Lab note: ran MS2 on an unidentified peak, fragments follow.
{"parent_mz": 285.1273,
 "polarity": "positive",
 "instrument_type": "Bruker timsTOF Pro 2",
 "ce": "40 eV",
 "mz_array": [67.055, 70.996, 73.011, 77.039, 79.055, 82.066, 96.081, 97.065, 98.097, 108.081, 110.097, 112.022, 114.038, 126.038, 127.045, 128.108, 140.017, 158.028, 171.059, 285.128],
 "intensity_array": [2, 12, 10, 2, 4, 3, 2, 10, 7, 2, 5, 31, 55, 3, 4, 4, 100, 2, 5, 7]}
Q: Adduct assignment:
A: [M+H]+
Q: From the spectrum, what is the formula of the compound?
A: C13H20N2O3S
Q: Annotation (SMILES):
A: Cc1nc(C)c(C(=O)N(C)CC2(O)CCOCC2)s1
Q: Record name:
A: N-[(4-hydroxyoxan-4-yl)methyl]-N,2,4-trimethyl-1,3-thiazole-5-carboxamide
